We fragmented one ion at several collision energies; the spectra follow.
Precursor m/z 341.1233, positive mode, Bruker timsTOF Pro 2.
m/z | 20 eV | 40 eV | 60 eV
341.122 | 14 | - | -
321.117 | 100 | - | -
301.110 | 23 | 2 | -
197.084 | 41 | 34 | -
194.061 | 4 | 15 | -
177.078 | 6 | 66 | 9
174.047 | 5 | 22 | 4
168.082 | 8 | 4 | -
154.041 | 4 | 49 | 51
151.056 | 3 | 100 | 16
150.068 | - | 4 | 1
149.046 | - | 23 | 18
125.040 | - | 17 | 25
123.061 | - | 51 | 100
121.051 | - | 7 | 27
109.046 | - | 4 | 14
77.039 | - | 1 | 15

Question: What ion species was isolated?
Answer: [M+H]+
Question: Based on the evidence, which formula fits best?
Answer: C15H15F3N4O2
Question: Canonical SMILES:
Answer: Cn1ncc(NC(=O)N2CCOc3cccc(F)c3C2)c1C(F)F
